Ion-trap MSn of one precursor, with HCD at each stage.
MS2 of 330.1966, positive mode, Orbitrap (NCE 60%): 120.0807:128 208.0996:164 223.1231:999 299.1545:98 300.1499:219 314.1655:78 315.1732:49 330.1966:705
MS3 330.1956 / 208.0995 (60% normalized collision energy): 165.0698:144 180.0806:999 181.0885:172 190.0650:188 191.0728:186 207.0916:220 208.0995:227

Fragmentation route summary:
C22H24N3+, minus C8H12N gives C14H12N2+
adduct: [M+H]+
formula: C22H23N3
smiles: C(=C1C=CC(=N)C(C)=C1)(c1ccc(N)c(C)c1)c1ccc(N)c(C)c1
name: new fuchsin free base
